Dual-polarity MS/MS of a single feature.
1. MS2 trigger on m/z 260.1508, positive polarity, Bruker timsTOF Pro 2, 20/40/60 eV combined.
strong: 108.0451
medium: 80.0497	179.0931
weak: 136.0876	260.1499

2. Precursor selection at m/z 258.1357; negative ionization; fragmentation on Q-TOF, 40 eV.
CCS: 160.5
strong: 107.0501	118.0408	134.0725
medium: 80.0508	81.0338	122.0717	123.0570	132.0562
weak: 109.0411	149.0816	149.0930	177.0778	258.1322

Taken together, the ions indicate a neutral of 259.1435 from 260.1508 as [M+H]+, 259.1430 from 258.1357 as [M-H]-.
Question: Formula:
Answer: C13H17N5O
Question: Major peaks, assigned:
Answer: from the [M-H]- precursor, 134.0725 C7H8N3-; 123.0570 C6H7N2O-; 118.0408 C6H4N3-; 81.0338 C5H5O-; 80.0508 C5H6N-
Question: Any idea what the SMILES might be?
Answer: Cn1cccc1C(=O)N1CCCCC1c1nc[nH]n1
